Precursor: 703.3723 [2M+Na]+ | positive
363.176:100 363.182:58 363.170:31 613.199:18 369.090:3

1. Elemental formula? C19H24N4O2
2. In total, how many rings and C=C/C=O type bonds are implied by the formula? 10
3. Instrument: Bruker timsTOF Pro 2
4. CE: 40 eV
5. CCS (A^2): 263.8
